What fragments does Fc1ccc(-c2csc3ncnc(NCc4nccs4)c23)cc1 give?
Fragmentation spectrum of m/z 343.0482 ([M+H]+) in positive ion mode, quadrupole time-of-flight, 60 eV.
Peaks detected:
strong (>30%): 98.0063 [C4H4NS+]
medium (5-30%): 198.0597 258.0498 [C13H9FN3S+]
weak (<5%): 86.0069 [C3H4NS+] 158.0405 171.0486 189.0170 197.0513 204.0277 214.0131 [C12H5FNS+] 229.0239 [C12H6FN2S+] 231.0388 [C12H8FN2S+] 244.0352 [C12H7FN3S+]
